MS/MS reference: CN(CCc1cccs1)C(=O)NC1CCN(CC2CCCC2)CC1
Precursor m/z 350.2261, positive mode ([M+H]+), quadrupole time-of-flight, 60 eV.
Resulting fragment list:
```
  m/z:67.054; intensity:9
  m/z:70.065; intensity:4
  m/z:77.039; intensity:15
  m/z:82.065; intensity:4
  m/z:83.086; intensity:15
  m/z:84.081; intensity:26
  m/z:85.011; intensity:2
  m/z:98.097; intensity:25
  m/z:111.027; intensity:100
  m/z:125.006; intensity:3
  m/z:127.087; intensity:9
  m/z:140.054; intensity:2
  m/z:164.145; intensity:2
  m/z:166.160; intensity:9
  m/z:168.048; intensity:6
  m/z:209.166; intensity:9
```
